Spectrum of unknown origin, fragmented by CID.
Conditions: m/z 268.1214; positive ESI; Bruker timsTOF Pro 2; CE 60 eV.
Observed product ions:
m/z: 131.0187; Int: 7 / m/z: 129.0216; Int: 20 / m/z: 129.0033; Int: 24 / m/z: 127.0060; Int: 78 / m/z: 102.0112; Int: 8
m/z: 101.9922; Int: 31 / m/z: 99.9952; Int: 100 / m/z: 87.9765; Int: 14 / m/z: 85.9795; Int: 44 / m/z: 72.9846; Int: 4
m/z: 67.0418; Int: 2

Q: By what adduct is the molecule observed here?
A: [M+H]+
Q: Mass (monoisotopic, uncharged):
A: 267.1138
Q: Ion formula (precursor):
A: C13H19ClN3O+
Q: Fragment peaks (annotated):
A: 129.0216 C5H6ClN2+, 127.0060 C5H4ClN2+
Q: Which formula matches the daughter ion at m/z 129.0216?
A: C5H6ClN2+
Q: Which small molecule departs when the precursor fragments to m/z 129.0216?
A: C8H13NO
Q: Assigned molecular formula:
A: C13H18ClN3O
Q: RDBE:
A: 6
Q: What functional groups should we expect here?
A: amide, pyrimidine, aryl chloride, long alkyl chain
Q: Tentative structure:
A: Cc1ncc(Cl)c(C(=O)N2CCCCCCC2)n1
Q: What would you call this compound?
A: 1-(5-chloro-2-methylpyrimidine-4-carbonyl)azocane
